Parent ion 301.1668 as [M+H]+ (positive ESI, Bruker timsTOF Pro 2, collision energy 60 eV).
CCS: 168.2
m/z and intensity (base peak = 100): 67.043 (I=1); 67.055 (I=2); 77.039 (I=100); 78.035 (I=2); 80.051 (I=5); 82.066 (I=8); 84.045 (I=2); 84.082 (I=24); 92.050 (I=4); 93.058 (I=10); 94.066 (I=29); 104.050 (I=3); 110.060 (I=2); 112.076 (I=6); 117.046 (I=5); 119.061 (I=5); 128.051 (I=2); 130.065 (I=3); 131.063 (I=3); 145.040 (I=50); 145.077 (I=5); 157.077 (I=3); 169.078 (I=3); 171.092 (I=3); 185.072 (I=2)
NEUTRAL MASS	300.1586
FRAGMENTS	145.040 C8H5N2O+, 94.066 C6H8N+, 93.058 C6H7N+, 84.082 C5H10N+, 77.039 C6H5+
DIAGNOSTIC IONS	84.082 = tetrahydropyridinium (piperidine type); 77.039 = phenyl
FORMULA	C16H20N4O2
SMILES	CCNC(=O)N1CCC(c2nc(-c3ccccc3)no2)CC1
NAME	N-ethyl-4-(3-phenyl-1,2,4-oxadiazol-5-yl)piperidine-1-carboxamide
